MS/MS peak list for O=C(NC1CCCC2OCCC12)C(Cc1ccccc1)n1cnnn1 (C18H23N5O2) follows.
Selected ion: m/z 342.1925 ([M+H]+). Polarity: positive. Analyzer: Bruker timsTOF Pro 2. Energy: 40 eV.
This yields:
intense (30-100%): 79.0550 107.0858 120.0816 125.0968 145.0776
moderate (5-30%): 81.0709 91.0552 95.0864 103.0551 105.0708 128.0498 286.1917
